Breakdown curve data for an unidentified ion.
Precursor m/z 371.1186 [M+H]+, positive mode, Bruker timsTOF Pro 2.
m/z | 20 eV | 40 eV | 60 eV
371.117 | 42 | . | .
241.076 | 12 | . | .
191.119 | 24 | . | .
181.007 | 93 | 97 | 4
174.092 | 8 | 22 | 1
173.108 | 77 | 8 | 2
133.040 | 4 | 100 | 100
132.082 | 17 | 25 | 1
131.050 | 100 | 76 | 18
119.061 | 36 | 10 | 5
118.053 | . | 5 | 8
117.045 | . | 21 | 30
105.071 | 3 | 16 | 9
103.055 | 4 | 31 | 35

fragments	191.119 C11H15N2O+, 181.007 C7H5N2O2S+, 174.092 C11H12NO+, 173.108 C11H13N2+, 132.082 C9H10N+, 131.050 C9H7O+, 119.061 C7H7N2+, 117.045 C7H5N2+
formula	C18H18N4O3S
smiles	O=C1CC(c2ccccc2)N(S(=O)(=O)c2c[nH]c3ncccc23)CCN1
